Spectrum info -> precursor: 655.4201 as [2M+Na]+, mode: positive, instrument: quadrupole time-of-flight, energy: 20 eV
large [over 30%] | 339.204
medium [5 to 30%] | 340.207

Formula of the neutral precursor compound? C19H28N2O2
Note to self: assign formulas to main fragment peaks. 339.204 C19H28N2NaO2+
